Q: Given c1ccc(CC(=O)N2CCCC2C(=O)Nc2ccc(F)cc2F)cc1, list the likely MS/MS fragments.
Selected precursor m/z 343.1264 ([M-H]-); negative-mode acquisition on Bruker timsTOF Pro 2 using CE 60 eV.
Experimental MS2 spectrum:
88.0189 6 <C6H2N->, 108.0251 7 <C6H3FN->, 111.0248 7, 116.0134 17 <C7H2NO->, 125.0275 9 <C9H3N->, 126.0358 12, 128.0310 29 <C6H4F2N->, 135.0357 14, 136.0198 100, 148.0442 15, 149.0515 8, 150.0355 4, 161.0512 11, 163.0314 10 <C8H4FN2O->, 176.0390 11 <C9H5FN2O->, 176.0520 8 <C10H7FNO->, 177.0467 8 <C9H6FN2O->, 185.0717 35 <C11H9N2O->, 203.0612 4, 205.0788 22 <C11H10FN2O->
